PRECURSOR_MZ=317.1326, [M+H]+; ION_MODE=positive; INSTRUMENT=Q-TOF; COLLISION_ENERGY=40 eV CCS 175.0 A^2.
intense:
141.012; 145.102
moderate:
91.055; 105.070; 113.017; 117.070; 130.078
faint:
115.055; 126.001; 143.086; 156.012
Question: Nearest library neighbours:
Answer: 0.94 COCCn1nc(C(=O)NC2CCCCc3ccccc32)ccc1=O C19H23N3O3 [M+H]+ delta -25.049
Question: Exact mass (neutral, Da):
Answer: 316.1245
Question: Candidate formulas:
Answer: C12H15F3N6O (-2.0 ppm), C11H19F3N2O5 (+2.3 ppm), C17H20N2O2S (+2.5 ppm), C14H19ClF2N4 (-4.1 ppm); 53 CHNOPSFCl formulas within 10 ppm
Question: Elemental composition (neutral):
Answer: C17H20N2O2S
Question: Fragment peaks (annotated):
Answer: 145.102 C11H13+, 143.086 C11H11+, 141.012 C5H5N2OS+, 130.078 C10H10+, 117.070 C9H9+, 113.017 C4H5N2S+, 105.070 C8H9+, 91.055 C7H7+
Question: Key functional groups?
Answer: amide; methoxy; benzene ring; thiazole
Question: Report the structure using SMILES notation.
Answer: COCc1ncsc1C(=O)NC1CC(C)(C)c2ccccc21
